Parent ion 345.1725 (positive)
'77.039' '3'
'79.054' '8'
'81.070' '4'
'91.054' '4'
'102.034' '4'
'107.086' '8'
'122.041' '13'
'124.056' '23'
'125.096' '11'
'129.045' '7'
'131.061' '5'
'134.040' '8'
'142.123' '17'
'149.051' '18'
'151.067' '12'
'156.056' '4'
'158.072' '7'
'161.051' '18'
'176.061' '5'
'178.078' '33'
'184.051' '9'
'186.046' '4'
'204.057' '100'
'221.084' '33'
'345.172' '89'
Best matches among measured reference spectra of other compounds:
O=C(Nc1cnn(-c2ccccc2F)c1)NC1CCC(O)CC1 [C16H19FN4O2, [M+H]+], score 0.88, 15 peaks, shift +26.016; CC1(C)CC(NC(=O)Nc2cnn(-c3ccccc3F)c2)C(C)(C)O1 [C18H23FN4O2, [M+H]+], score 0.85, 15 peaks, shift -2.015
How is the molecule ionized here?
[M+H]+
Formulas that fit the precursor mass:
C18H21FN4O2 (+1.1 ppm), C16H26FN2O3P (-3.7 ppm), C21H20N4O (+4.4 ppm), C11H26FN4O5P (+8.0 ppm), C16H20F4N4 (+8.2 ppm); 52 CHNOPSFCl formulas within 10 ppm
Neutral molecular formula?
C18H21FN4O2
Notes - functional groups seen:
urea, benzene ring, pyrazole, aryl fluoride
Any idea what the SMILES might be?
O=C(Nc1cnn(-c2ccccc2F)c1)NC1CCCC2OCCC12
Give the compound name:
3-[1-(2-fluorophenyl)-1H-pyrazol-4-yl]-1-(octahydro-1-benzofuran-4-yl)urea
Instrument:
Bruker timsTOF Pro 2
CE:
20/40/60 eV combined
Collision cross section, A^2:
190.9
